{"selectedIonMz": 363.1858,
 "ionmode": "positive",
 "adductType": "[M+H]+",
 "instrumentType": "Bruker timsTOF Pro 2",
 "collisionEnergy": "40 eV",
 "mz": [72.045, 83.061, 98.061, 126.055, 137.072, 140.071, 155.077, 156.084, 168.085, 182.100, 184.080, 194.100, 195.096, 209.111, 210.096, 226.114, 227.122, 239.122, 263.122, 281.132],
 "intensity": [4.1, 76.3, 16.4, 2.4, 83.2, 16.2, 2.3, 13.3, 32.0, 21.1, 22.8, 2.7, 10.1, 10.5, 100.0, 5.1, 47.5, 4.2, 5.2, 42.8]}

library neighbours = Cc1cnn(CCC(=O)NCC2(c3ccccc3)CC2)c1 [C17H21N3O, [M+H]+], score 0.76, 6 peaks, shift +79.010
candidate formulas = C13H29F3N4S2 (-0.1 ppm), C18H26N4O2S (+2.4 ppm), C17H28ClFN2O3 (+3.5 ppm); 59 CHNOPSFCl formulas within 10 ppm
formula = C18H26N4O2S
fragments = 281.132 C14H21N2O2S+; 227.122 C11H19N2OS+; 210.096 C11H16NOS+; 137.072 C7H9N2O+; 83.061 C4H7N2+
groups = amide; morpholine; pyrazole; thiazole
smiles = Cc1cnn(CCC(=O)N2CCOC(c3nc(C(C)(C)C)cs3)C2)c1
name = 1-[2-(4-tert-butyl-1,3-thiazol-2-yl)morpholin-4-yl]-3-(4-methyl-1H-pyrazol-1-yl)propan-1-one
